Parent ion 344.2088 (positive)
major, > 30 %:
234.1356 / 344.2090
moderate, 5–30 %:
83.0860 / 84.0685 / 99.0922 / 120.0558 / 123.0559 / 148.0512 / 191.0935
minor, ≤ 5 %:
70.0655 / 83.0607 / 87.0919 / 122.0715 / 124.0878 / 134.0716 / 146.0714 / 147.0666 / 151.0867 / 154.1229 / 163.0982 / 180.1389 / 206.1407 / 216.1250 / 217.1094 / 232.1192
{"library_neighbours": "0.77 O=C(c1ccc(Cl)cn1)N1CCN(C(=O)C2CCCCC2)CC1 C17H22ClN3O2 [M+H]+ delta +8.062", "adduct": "[M+H]+", "formula": "C18H25N5O2", "rdbe": "9", "smiles": "C1(CC(=O)N2CCN(Cc3cc(=O)n4nccc4[nH]3)CC2)CCCC1", "instrument": "Bruker timsTOF Pro 2", "collision_energy": "stepped 20/40/60 eV", "ccs": "188.1"}
